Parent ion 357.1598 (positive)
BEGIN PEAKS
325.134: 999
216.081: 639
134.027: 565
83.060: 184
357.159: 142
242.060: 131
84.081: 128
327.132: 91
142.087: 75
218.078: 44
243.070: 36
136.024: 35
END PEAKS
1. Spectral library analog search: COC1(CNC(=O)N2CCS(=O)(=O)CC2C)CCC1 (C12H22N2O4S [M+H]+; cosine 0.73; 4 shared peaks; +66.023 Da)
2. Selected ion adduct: [M+H]+
3. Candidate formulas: C16H30Cl2O4 (+1.1 ppm), C15H24N4O4S (+2.0 ppm), C16H25N2O5P (+6.8 ppm); 67 CHNOPSFCl formulas within 10 ppm
4. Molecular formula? C15H24N4O4S
5. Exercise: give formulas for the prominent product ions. 325.134 C14H21N4O3S+; 242.060 C9H12N3O3S+; 216.081 C8H14N3O2S+; 142.087 C7H12NO2+; 134.027 C4H8NO2S+; 84.081 C5H10N+; 83.060 C4H7N2+
6. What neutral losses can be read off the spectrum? CH4O (methanol) to 325.134
7. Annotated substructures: sulfone, methoxy, urea, pyrazole
8. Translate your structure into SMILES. COC1(CNC(=O)N2CCS(=O)(=O)CC2c2cnn(C)c2)CCC1
9. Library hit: N-[(1-methoxycyclobutyl)methyl]-3-(1-methyl-1H-pyrazol-4-yl)-1,1-dioxo-1lambda6-thiomorpholine-4-carboxamide
10. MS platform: Bruker timsTOF Pro 2
11. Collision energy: 20 eV
12. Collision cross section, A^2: 183.3
